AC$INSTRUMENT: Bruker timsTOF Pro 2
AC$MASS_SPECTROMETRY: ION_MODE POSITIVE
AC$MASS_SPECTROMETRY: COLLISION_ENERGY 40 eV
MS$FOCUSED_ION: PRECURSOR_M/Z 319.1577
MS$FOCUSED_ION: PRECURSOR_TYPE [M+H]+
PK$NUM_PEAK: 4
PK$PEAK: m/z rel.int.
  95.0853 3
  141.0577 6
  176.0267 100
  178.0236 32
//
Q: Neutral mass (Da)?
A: 318.1499
Q: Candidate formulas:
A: C18H23ClN2O (+1.7 ppm), C16H28ClO2P (-3.5 ppm), C12H25ClF2N2O3 (-5.5 ppm), C13H25F3O3S (+8.7 ppm), C21H19FN2 (-8.8 ppm); 36 CHNOPSFCl formulas within 10 ppm
Q: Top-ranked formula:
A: C18H23ClN2O
Q: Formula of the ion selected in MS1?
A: C18H24ClN2O+
Q: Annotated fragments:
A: 176.0267 C10H7ClN+, 141.0577 C10H7N+
Q: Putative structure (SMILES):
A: CN(Cc1ccc(Cl)c2cccnc12)C1CCC(CO)CC1
